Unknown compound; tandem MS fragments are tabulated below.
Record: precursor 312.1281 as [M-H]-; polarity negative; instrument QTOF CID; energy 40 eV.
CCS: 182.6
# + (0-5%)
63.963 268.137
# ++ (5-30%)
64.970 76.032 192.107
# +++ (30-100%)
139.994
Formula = C15H23NO4S
Smiles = C(C)(C)CN(CC(C)C)S(=O)(=O)c1ccc(C(=O)O)cc1
